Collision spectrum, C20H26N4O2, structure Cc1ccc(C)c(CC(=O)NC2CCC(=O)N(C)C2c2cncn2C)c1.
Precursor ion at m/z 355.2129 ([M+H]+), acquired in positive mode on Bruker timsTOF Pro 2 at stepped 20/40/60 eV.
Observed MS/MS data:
83.0612 | 94 "C4H7N2+" / 91.0548 | 29 "C7H7+" / 95.0611 | 27 "C5H7N2+" / 109.0771 | 29 "C6H9N2+" / 110.0609 | 23 "C6H8NO+" / 119.0866 | 249 "C9H11+" / 127.0877 | 101 "C6H11N2O+" / 137.0720 | 24 "C7H9N2O+" / 150.1038 | 87 "C8H12N3+" / 164.1197 | 22 "C9H14N3+" / 178.0987 | 195 "C9H12N3O+" / 191.1300 | 23 "C10H15N4+" / 192.1145 | 102 "C10H14N3O+" / 209.1406 | 262 "C10H17N4O+" / 273.1607 | 37 "C16H21N2O2+" / 355.2135 | 1000 "C20H27N4O2+"
Ion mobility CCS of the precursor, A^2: 183.1
